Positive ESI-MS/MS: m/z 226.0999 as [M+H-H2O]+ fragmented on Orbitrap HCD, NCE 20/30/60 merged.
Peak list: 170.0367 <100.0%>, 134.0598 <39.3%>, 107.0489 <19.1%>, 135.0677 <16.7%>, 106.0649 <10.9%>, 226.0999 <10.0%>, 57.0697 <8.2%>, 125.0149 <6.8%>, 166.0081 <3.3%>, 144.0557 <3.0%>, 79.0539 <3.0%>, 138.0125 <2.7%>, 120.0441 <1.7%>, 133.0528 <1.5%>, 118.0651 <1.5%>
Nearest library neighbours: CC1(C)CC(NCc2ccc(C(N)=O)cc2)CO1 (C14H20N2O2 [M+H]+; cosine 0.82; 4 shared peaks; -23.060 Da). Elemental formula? C12H18ClNO2. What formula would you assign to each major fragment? 170.0367 C8H9ClNO+; 135.0677 C8H9NO+; 134.0598 C8H8NO+; 107.0489 C7H7O+; 106.0649 C7H8N+. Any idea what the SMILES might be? C(NC(C)(C)C)C(O)c1ccc(O)cc1Cl. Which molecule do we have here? Hoku-81.
